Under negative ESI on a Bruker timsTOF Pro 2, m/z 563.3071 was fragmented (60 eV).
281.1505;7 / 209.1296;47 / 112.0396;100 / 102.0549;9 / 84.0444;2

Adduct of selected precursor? [2M-H]-
From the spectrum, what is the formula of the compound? C14H22N2O4
Give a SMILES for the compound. C1(=O)CC(C(=O)N(C)CCC(=O)O)CN1C1CCCC1
